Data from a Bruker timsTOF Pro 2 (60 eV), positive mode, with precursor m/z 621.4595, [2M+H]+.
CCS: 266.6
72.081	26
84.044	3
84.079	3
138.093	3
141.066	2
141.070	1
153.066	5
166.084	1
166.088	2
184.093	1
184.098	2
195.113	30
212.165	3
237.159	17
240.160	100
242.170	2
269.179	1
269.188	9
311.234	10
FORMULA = C17H30N2O3
NAME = 4-[4-(2-methylpropoxy)piperidine-1-carbonyl]-1-(propan-2-yl)pyrrolidin-2-one
SMILES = CC(C)COC1CCN(C(=O)C2CC(=O)N(C(C)C)C2)CC1
